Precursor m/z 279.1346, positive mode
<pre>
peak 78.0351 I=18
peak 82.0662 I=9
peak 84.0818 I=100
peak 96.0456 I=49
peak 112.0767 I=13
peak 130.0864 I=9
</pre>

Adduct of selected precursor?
[M+H]+
Candidate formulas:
C7H15F5N6 (-1.8 ppm), C14H18N2O4 (+2.4 ppm), C12H23O5P (-3.5 ppm); 20 CHNOPSFCl formulas within 10 ppm
Neutral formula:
C14H18N2O4
What's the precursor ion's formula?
C14H19N2O4+
Fragment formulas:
130.0864 C6H12NO2+, 112.0767 C6H10NO+, 96.0456 C5H6NO+, 84.0818 C5H10N+, 82.0662 C5H8N+, 78.0351 C5H4N+
Structure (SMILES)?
CC1(C(=O)O)CCN(C(=O)CCn2ccccc2=O)C1
Instrument:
Bruker timsTOF Pro 2
Which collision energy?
60 eV
Collision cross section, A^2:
162.0
